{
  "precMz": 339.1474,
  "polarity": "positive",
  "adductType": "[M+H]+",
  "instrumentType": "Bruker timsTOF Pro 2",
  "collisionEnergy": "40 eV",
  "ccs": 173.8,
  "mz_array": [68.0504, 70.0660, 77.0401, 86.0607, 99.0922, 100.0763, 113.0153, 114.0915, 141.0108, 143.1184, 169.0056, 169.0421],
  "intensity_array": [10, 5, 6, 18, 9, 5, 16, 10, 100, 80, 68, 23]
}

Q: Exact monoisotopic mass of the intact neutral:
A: 338.1397
Q: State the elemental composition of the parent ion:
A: C17H24ClN2O3+
Q: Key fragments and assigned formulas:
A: 169.0056 C8H6ClO2+; 143.1184 C7H15N2O+; 141.0108 C7H6ClO+
Q: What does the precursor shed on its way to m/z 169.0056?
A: C9H18N2O
Q: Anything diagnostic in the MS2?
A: 100.0763 = methylene-morpholinium, 77.0401 = phenyl, 70.0660 = pyrrolinium (proline/pyrrolidine immonium)
Q: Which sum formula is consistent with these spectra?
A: C17H23ClN2O3
Q: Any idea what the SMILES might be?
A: C12CN(C(=O)Cc3cccc(Cl)c3OCC)CC1N(C)CCO2
Q: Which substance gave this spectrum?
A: 1-[(4aS,7aR)-4-methyl-octahydropyrrolo[3,4-b][1,4]oxazin-6-yl]-2-(3-chloro-2-ethoxyphenyl)ethan-1-one
